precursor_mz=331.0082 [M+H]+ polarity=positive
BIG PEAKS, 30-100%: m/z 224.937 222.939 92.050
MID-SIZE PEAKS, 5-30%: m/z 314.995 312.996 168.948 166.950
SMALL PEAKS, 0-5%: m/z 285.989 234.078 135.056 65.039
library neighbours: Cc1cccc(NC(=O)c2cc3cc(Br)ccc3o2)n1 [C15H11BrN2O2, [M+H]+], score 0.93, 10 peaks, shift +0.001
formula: C15H11BrN2O2
smiles: O=C(NCc1ccccn1)c1cc2cc(Br)ccc2o1
instrument: Bruker timsTOF Pro 2
collision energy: 40 eV
ccs: 170.1
